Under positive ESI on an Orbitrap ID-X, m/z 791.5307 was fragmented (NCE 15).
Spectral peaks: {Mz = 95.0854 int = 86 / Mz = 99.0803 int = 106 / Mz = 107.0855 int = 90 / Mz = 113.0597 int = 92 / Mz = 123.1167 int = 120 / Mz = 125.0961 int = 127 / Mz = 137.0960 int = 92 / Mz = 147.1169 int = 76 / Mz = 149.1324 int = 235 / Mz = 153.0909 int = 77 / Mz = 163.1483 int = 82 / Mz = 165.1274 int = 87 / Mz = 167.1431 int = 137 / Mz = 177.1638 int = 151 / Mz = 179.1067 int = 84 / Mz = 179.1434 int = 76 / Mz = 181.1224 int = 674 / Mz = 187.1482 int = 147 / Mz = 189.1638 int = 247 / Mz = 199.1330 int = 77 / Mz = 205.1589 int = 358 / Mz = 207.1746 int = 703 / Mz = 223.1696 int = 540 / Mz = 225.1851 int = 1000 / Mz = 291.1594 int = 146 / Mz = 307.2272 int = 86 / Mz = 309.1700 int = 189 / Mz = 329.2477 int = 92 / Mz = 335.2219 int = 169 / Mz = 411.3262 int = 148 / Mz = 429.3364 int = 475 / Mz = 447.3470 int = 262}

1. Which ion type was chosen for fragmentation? [M+H]+
2. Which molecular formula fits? C45H74O11
3. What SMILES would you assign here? CCC1C=CC=CCC(C)C(O)C(C)(O)C(=O)C(C)C(O)C(C)C(=O)C(C)C(O)C(C)C=CC(=O)OC2C(C)C(CC1)OC1(CCC(C)C(CC(C)O)O1)C2C
4. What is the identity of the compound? Oligomycin A
5. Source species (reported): Streptomyces avermitilis, Streptomyces libani, Streptomyces diastatochromogenes and 8 more
